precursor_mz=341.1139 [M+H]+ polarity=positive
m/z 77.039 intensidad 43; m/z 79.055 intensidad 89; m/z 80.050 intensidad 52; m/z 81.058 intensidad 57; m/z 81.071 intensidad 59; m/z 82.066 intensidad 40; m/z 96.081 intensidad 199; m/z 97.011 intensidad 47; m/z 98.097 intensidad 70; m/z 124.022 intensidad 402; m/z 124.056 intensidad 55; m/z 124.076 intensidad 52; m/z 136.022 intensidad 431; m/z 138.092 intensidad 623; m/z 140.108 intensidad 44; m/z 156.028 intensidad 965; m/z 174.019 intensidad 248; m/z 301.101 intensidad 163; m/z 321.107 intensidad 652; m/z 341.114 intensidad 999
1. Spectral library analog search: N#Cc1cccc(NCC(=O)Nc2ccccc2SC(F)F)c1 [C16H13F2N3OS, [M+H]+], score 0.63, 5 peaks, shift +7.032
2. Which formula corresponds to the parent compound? C16H18F2N2O2S
3. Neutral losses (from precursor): FH (hydrogen fluoride) to 321.107
4. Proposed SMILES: CCC(C(=O)Nc1ccc(SC(F)F)cc1)c1c(C)noc1C
5. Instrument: Bruker timsTOF Pro 2
6. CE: stepped 20/40/60 eV
7. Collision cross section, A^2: 179.8
